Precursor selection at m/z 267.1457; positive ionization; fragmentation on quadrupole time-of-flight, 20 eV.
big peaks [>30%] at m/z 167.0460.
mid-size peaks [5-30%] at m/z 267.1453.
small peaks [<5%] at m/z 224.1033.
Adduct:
[M+H]+
Neutral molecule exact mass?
266.1379
Molecular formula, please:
C12H18N4O3
What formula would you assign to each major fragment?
167.0460 C7H7N2O3+
Predicted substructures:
amide; methoxy; secondary amine; pyrimidine
Report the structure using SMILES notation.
C(=O)(c1c(OC)ncnc1OC)N1CCCNCC1
